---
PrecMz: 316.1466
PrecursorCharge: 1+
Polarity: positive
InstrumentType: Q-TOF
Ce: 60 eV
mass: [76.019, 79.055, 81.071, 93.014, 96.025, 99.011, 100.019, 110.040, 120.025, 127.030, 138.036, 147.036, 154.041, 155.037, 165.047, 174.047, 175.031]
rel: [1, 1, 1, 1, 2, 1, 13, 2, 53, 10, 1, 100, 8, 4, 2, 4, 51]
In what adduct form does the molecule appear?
[M+H]+
Suggest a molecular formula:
C17H18FN3O2
Structure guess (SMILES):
O=C(c1cc2nccnc2cc1F)N1CCOC2CCCCC21
